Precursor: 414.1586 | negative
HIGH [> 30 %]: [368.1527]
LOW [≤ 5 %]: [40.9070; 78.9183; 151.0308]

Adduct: [M+HCOO]-
Formula: C19H20FN5O2
Fragments: 368.1527 C19H19FN5O2-; 151.0308 C7H4FN2O-
Neutral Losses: CH2O2 (formic acid from the adduct) to 368.1527
Rdbe: 12
Smiles: n1[nH]c2c(c1C(=O)N1CCC(Nc3nc4c(F)cccc4o3)C1)CCCC2
Instrument: Orbitrap ID-X
Collision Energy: 20% (normalized)
